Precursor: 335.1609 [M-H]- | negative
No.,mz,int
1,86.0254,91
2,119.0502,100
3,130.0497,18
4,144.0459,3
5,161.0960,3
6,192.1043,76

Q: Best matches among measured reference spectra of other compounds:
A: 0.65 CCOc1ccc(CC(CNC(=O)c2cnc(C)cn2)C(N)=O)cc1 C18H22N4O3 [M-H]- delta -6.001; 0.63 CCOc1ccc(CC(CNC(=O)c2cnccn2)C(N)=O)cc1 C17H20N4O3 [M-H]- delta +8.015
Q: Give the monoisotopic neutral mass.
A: 336.1685
Q: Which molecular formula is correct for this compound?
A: C17H24N2O5
Q: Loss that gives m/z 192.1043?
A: C6H9NO3
Q: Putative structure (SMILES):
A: CCOc1ccc(CC(CNC(=O)C2COCCO2)C(N)=O)cc1
Q: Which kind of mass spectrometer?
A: Bruker timsTOF Pro 2
Q: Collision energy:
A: 40 eV
Q: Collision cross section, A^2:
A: 188.9
